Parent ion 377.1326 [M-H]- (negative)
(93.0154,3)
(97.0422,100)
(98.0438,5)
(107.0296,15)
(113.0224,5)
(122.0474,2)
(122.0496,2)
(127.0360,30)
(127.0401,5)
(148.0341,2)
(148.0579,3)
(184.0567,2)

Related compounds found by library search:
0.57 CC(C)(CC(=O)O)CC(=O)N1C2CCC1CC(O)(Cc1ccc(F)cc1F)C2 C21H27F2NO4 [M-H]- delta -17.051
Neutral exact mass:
378.1391
Formula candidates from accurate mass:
C19H20F2N2O4 (+2.0 ppm), C10H19F5N8S (+6.7 ppm), C17H28ClO5P (+9.5 ppm); 125 CHNOPSFCl formulas within 10 ppm
Which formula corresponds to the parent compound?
C19H20F2N2O4
What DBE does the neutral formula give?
10
Write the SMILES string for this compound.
O=C(O)c1coc(CN2C3CCC2CC(O)(Cc2ccc(F)cc2F)C3)n1
MS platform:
Bruker timsTOF Pro 2
Which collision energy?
60 eV
CCS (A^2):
185.0
